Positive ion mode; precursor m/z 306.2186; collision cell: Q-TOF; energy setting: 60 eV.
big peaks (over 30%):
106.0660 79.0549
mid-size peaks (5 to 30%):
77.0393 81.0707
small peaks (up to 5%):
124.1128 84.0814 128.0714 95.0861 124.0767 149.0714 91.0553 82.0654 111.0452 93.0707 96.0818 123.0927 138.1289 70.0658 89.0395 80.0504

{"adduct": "[M+H]+", "formula": "C17H27N3O2", "groups": "alcohol, urea, pyridine, pyrrolidine", "smiles": "Cc1cccc(CNC(=O)N2CCCC2(CO)CC(C)C)n1"}
